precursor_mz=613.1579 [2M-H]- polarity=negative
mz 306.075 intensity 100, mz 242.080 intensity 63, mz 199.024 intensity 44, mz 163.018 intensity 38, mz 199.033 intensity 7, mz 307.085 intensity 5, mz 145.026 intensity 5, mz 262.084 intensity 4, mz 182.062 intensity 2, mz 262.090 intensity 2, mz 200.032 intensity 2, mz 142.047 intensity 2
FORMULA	C13H13F4NO3
FRAGMENTS	306.075 C13H12F4NO3-; 242.080 C12H11F3NO-; 163.018 C7H3F4-
SMILES	CC(C)C(NC(=O)c1cccc(C(F)(F)F)c1F)C(=O)O
INSTRUMENT	Bruker timsTOF Pro 2
COLLISION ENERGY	40 eV
CCS	229.0
